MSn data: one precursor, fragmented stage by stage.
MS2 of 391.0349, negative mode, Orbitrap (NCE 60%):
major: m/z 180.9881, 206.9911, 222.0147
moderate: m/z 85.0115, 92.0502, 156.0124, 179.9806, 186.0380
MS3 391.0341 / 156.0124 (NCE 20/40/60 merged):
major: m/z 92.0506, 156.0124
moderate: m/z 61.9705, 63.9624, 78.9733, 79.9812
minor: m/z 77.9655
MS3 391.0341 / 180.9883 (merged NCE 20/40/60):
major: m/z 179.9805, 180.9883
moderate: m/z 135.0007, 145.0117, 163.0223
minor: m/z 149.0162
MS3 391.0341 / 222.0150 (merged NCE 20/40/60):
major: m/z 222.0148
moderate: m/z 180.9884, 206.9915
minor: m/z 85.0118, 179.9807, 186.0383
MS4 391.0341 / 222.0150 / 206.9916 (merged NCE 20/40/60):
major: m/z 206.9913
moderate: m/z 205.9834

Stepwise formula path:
C18H16ClN2O2S2-, minus C12H10ClNS gives C6H6NO2S-
C18H16ClN2O2S2-, minus C7H7NO2S gives C11H9ClNS-, minus CH3 gives C10H6ClNS-
1. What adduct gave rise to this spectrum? [M-H]-
2. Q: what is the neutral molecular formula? C18H17ClN2O2S2
3. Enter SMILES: Cc1nc(-c2ccc(Cl)cc2)sc1CCNS(=O)(=O)c1ccccc1
